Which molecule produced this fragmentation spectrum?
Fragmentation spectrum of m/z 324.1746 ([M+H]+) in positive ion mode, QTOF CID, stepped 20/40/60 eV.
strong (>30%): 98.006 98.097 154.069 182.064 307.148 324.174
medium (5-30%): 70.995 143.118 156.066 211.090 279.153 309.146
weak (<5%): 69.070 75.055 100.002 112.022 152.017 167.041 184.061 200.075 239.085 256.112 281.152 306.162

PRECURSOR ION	C16H26N3O2S+
NEUTRAL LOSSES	H3N (ammonia) to 307.148
FORMULA	C16H25N3O2S
GROUPS	amide, thiazole
SMILES	CC(C)(C)c1nc(CC(=O)N(CC(N)=O)C2CCCC2)cs1
NAME	2-(2-tert-butyl-1,3-thiazol-4-yl)-N-(carbamoylmethyl)-N-cyclopentylacetamide
